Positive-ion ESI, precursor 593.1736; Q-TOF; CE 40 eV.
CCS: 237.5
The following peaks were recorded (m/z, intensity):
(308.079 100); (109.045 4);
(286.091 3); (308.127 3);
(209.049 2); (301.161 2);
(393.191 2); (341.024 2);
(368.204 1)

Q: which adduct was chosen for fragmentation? [2M+Na]+
Give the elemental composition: C15H12FN3O2
Which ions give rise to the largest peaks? 109.045 C7H6F+
Are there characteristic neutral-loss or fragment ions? 109.045 = fluorobenzyl
Structure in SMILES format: O=C(O)c1n[nH]c2ccc(NCc3cccc(F)c3)cc12
